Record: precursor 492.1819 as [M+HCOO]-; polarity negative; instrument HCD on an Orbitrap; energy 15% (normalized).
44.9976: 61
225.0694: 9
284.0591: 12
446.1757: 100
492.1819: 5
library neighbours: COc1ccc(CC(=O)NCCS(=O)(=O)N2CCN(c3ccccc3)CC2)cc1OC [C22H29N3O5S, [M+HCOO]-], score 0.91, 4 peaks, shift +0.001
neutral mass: 447.1828
formula: C22H29N3O5S
precursor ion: C23H30N3O7S-
neutral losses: CH2O2 (formic acid from the adduct) to 446.1757
smiles: COc1cc(OC)cc(C(=O)NCCCS(=O)(=O)N2CCN(c3ccccc3)CC2)c1
